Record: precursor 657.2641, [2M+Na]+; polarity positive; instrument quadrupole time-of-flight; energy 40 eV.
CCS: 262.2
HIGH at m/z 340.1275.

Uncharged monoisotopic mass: 317.1376. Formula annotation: C16H19N3O4. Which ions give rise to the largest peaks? 340.1275 C16H19N3NaO4+.
